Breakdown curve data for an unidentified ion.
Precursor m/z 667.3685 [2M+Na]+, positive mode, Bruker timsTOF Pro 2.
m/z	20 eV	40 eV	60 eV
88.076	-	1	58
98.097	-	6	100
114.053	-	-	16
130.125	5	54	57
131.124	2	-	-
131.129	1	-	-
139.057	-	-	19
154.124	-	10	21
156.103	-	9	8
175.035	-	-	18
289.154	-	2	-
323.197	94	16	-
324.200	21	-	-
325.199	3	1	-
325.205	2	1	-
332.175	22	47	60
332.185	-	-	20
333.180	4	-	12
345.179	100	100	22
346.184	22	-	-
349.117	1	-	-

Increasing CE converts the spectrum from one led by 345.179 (C17H26N2NaO4+) to one led by 98.097 (C6H12N+).
FRAGMENTS	345.179 C17H26N2NaO4+; 154.124 C9H16NO+; 98.097 C6H12N+; 88.076 C4H10NO+
FORMULA	C17H26N2O4
SMILES	COc1cc(CCNC(=O)N2CCC(C)OC(C)C2)ccc1O
